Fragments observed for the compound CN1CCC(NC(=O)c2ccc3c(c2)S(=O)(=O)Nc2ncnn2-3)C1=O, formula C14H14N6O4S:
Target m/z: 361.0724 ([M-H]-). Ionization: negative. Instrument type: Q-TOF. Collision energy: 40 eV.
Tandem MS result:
MINOR: [118.0300 [C7H4NO-] 119.9912 130.0410 145.0401 147.9866 [C7H2NOS-] 185.0454 195.0544 222.0791 [C12H8N5-] 301.0951]
INTERMEDIATE: [122.0070 215.0827 [C12H11N2O2-] 258.0886 279.0999 [C14H11N6O-] 361.0712 [C14H13N6O4S-]]
DOMINANT: [156.0445 157.0518 [C8H5N4-] 182.0470 [C9H4N5-] 200.0577 [C9H6N5O-] 273.0992 297.1105 [C14H13N6O2-]]
CCS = 186.5
